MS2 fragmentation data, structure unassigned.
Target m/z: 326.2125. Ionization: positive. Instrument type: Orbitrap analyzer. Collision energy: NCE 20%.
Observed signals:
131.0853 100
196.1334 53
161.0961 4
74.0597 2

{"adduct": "[M+H]+", "formula": "C21H27NO2", "class": "Tetralins", "smiles": "CCc1ccccc1OCC(O)CNC1CCCc2ccccc21"}
